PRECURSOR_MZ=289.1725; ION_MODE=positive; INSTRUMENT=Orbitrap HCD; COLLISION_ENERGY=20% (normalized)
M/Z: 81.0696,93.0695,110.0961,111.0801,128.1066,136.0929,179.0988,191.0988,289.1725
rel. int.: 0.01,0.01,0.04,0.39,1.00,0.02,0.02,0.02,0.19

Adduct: [M+H]+
Formula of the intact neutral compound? C14H22F2N2O2
Give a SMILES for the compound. C1CC(F)(F)CCC1NC(=O)NC1CC12CCOCC2
